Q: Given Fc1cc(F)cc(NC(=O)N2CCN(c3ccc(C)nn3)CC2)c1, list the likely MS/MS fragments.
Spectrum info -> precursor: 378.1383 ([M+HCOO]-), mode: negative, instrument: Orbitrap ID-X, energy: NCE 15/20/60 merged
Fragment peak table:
above 30% of base peak:
108.0568 [C5H6N3-] 332.1326 [C16H16F2N5O-]
5-30%:
177.1146 [C9H13N4-]
below 5%:
128.0316 [C6H4F2N-] 154.0112 [C7H2F2NO-]
